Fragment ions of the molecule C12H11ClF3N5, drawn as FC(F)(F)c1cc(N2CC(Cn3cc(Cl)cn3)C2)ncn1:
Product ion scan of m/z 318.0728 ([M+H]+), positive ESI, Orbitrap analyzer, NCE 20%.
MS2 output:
155.0368   0.05 = C7H8ClN2+ / 176.0431   0.03 = C6H5F3N3+ / 216.0743   0.21 = C9H9F3N3+ / 318.0724   1.00 = C12H12ClF3N5+.
